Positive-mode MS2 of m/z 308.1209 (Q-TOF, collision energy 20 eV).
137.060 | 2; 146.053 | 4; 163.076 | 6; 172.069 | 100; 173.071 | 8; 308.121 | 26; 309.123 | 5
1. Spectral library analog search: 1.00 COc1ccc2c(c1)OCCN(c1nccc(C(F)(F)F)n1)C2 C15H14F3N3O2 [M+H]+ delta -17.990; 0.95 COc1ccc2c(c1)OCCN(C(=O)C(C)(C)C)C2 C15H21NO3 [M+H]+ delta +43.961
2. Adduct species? [M+H]+
3. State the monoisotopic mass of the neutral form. 307.1132
4. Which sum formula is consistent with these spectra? C15H15F2N3O2
5. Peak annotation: 172.069 C7H8F2N3+, 163.076 C10H11O2+, 146.053 C5H6F2N3+
6. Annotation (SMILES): COc1ccc2c(c1)OCCN(c1nccc(C(F)F)n1)C2
